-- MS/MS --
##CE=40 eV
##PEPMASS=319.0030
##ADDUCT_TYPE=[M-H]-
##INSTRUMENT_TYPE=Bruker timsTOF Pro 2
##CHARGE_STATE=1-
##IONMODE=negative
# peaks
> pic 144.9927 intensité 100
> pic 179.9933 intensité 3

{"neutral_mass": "320.0101", "candidate_formulas": "C11H10F2N2O3S2 (+0.6 ppm), C16H10ClFO2S (+9.0 ppm), C8H6ClFN6O5 (+9.5 ppm); 100 CHNOPSFCl formulas within 10 ppm", "formula": "C11H10F2N2O3S2", "precursor_ion": "C11H9F2N2O3S2-", "smiles": "CS(=O)(=O)Cc1noc(CSc2ccc(F)c(F)c2)n1"}
